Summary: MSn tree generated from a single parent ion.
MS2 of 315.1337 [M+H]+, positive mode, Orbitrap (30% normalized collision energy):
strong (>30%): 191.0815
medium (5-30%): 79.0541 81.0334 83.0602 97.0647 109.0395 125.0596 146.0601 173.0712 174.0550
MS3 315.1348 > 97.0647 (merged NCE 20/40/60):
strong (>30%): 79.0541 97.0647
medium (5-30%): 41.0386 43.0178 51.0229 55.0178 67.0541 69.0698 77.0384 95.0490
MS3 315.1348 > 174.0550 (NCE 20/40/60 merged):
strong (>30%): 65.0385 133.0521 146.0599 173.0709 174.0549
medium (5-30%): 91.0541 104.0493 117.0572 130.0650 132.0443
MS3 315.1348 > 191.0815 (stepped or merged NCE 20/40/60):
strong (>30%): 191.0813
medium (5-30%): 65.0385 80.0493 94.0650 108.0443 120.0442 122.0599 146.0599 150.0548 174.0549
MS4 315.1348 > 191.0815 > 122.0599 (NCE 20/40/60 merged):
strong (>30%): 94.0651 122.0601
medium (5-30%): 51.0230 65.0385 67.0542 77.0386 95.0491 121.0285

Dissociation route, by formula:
C17H19N2O4+ -(C11H10N2O3)-> C6H9O+
C17H19N2O4+ -(C7H11NO2)-> C10H8NO2+
C17H19N2O4+ -(C7H8O2)-> C10H11N2O2+ -(C3H3NO)-> C7H8NO+
Question: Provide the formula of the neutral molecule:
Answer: C17H18N2O4
Question: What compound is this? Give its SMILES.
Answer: C(c1noc(C2CC3CCC2O3)n1)C1COc2ccccc2O1
